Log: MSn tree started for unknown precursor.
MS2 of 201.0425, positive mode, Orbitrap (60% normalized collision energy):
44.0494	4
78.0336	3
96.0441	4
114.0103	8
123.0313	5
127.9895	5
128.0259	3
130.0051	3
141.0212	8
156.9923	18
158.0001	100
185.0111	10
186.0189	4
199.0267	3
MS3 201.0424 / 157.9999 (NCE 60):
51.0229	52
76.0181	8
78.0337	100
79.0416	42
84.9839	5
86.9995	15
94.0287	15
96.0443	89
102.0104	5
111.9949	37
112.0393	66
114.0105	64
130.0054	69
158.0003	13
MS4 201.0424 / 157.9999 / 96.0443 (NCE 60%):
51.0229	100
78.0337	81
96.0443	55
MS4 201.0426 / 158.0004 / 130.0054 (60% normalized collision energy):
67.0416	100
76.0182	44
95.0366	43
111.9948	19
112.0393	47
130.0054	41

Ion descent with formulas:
C8H10ClN2O2+, minus C2H5N gives C6H5ClNO2+, minus CO gives C5H5ClNO+
{"adduct": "[M+H]+", "formula": "C8H9ClN2O2", "smiles": "CN(C)c1ncc(C(=O)O)cc1Cl"}
